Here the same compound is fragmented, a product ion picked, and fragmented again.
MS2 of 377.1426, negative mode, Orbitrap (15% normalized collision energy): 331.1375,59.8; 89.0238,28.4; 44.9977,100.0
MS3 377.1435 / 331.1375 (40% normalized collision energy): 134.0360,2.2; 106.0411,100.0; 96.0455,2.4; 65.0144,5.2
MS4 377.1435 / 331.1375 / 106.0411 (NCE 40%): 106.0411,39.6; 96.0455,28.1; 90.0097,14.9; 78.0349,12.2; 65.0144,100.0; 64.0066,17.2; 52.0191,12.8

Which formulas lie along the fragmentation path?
C18H19F2N4O3-, minus CH2O2 gives C17H17F2N4O-, minus C12H13F2NO gives C5H4N3-
adduct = [M+HCOO]-
formula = C17H18F2N4O
smiles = O=C(C1NCc2[nH]ncc21)N1CCC(c2cccc(F)c2F)CC1
